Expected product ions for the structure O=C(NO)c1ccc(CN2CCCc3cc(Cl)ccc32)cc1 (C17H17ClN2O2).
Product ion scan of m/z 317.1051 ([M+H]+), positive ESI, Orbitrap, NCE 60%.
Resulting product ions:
ProductMz    I(rel)
167.0498     100
166.0420     65
118.0412     19
132.0444     12
132.0807     10
104.0493     9
95.0489      7
131.0729     6
152.0262     6
90.0462      5
130.0652     5
150.0550     3
106.0650     3
96.0443      2
77.0383      2
